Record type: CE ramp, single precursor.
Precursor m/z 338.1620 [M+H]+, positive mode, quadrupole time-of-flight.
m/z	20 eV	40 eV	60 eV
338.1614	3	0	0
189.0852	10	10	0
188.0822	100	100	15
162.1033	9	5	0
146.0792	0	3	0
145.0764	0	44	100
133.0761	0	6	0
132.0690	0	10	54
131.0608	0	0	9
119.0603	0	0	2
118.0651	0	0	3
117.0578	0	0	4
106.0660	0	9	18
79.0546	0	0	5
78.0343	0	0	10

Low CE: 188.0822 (C10H10N3O+) most intense. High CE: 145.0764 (C9H9N2+) most intense.
Q: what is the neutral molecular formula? C18H19N5O2
Structure, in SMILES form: NC(=O)C(NC(=O)NCCc1cn2ccccc2n1)c1ccccc1
